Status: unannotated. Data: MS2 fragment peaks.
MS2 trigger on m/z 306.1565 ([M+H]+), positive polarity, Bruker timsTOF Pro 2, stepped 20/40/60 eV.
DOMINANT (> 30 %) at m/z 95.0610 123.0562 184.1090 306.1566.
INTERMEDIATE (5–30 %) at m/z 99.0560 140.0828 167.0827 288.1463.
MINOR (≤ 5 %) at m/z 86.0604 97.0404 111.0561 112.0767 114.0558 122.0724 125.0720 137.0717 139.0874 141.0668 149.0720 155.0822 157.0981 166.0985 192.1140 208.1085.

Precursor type [M+H]+; M(neutral) = 306.1565 - 1.0073 = 305.1492 Da.
18 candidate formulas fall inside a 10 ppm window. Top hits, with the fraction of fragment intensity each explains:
C14H19N5O3 +1.4 ppm, 100%
C11H20FN5O4 -2.3 ppm, 100%
C12H24N3O4P -4.0 ppm, 100%
C9H20ClN9O +4.2 ppm, 99%
Result: C14H19N5O3 (+1.4 ppm, RDBE 8). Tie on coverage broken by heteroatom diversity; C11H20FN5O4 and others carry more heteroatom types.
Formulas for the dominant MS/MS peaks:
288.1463 C14H18N5O2+, loss of water (H2O)
184.1090 C8H14N3O2+, loss of C6H6N2O
167.0827 C8H11N2O2+, loss of C6H9N3O
140.0828 C6H10N3O+, loss of C8H10N2O2
137.0717 C7H9N2O+, loss of C7H11N3O2
123.0562 C6H7N2O+, loss of C8H13N3O2
111.0561 C5H7N2O+, loss of C9H13N3O2
99.0560 C4H7N2O+, loss of C10H13N3O2
95.0610 C5H7N2+, loss of C9H13N3O3
Bond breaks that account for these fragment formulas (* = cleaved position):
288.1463 *CC(NC(=O)Cc1cc(C)[nH]n1)C(C*)Oc1cnn(C)c1
184.1090 *NC1COCC1Oc1cnn(C)c1
167.0827 *C1COCC1Oc1cnn(C)c1
140.0828 *NC(=O)Cc1cc(C)[nH]n1
Match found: C14H19N5O3 / Cc1cc(CC(=O)NC2COCC2Oc2cnn(C)c2)n[nH]1
Alternative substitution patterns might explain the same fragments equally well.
